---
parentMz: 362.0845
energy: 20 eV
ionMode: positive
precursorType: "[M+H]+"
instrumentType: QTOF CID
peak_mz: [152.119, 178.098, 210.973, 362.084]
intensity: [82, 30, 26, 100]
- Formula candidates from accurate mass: C16H16ClN5OS (+2.3 ppm), C11H16N5O7P (-4.2 ppm), C18H17Cl2N3O (+6.5 ppm), C11H13F6N5S (-6.5 ppm), C10H15N7O6S (-8.9 ppm); 114 CHNOPSFCl formulas within 10 ppm
- Which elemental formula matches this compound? C16H16ClN5OS
- What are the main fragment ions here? 210.973 C8H4ClN2OS+; 152.119 C8H14N3+
- Give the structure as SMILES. O=C(c1c[nH]nc1-c1ccc(Cl)s1)N1CCCC(c2ccn[nH]2)C1
